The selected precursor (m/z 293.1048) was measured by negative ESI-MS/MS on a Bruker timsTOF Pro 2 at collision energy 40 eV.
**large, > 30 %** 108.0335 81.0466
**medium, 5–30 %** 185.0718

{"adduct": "[M-H]-", "formula": "C16H14N4O2", "smiles": "c1(C(=O)Nc2ccc(Oc3ccccc3)nc2)cn[nH]c1C"}
